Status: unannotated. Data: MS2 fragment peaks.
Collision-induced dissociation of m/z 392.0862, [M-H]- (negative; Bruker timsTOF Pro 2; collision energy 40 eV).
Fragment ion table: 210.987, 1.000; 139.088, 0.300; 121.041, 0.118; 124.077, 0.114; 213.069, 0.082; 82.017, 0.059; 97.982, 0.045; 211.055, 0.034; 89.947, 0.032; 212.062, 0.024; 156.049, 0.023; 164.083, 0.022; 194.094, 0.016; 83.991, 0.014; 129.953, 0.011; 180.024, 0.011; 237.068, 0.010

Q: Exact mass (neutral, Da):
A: 393.0929
Q: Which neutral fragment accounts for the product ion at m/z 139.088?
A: C9H7N3O2S2
Q: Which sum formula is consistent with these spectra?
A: C16H19N5O3S2
Q: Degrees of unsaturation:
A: 10
Q: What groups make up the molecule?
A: amide, aniline nitrogen, thioether, furan
Q: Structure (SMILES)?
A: CC(C)(C)c1cc(NC(=O)CSc2nnc(NCc3ccco3)s2)on1
